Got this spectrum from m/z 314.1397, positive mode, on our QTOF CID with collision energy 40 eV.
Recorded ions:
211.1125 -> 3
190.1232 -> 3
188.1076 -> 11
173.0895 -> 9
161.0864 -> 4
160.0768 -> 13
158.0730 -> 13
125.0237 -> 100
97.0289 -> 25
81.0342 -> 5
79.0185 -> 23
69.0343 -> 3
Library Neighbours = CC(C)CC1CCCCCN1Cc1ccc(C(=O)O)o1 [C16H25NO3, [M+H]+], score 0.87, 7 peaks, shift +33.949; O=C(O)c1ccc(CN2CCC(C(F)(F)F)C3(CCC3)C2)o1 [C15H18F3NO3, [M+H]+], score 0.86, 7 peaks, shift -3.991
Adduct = [M+H]+
Neutral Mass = 313.1314
Formula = C18H19NO4
Precursor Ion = C18H20NO4+
Fragments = 160.0768 C10H10NO+, 158.0730 C11H10O+, 125.0237 C6H5O3+, 97.0289 C5H5O2+, 79.0185 C5H3O+
Smiles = COc1ccc2c(c1)C1(CC1)CN(Cc1ccc(C(=O)O)o1)C2
